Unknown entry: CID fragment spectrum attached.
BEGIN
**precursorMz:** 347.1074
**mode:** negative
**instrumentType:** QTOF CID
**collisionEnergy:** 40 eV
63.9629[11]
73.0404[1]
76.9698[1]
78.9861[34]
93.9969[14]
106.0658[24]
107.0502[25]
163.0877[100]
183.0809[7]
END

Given [M-H]-, one obtains M = 347.1074 + 1.0073 = 348.1147 Da.
Mass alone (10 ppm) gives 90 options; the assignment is C17H20N2O4S, error +0.9 ppm, RDBE 9.
Proposed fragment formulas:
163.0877 C9H11N2O-, loss of C8H8O3S
107.0502 C7H7O-, loss of C10H12N2O3S
106.0658 C7H8N-, loss of C10H11NO4S
93.9969 CH4NO2S-, loss of C16H15NO2
78.9861 CH3O2S-, loss of C16H16N2O2
63.9629 O2S-, loss of C17H19N2O2
Fragment-to-structure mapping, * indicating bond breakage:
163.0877 *NCC(=O)NCc1ccccc1*
107.0502 *Oc1ccccc1C
106.0658 *NCc1ccccc1*
93.9969 *NS(C)(=O)=O
Annotation: Cc1ccccc1Oc1ccccc1CNC(=O)CNS(C)(=O)=O, C17H20N2O4S
